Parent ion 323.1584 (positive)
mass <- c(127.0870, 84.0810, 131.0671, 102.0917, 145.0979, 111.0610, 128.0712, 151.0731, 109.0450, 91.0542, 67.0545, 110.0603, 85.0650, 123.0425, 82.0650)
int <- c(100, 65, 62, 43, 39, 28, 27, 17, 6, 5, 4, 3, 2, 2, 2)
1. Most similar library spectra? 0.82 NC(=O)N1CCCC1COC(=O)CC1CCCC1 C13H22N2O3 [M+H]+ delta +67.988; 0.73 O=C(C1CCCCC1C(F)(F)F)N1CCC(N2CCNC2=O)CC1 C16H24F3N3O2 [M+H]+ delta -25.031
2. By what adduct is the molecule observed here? [M+H]+
3. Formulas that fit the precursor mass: C14H21F3N2O3 (+2.2 ppm), C12H26N4O2S2 (+4.4 ppm), C12H18F4N6 (-5.5 ppm), C15H28FO2PS (-6.3 ppm), C22H23Cl (+7.1 ppm); 40 CHNOPSFCl formulas within 10 ppm
4. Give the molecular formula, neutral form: C14H21F3N2O3
5. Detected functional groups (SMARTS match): ester, urea, pyrrolidine, trifluoromethyl
6. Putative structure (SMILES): C(N)(=O)N1CCCC1COC(=O)C1CCCC(C(F)(F)F)C1
7. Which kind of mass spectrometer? Bruker timsTOF Pro 2
8. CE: 40 eV
9. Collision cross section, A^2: 173.9
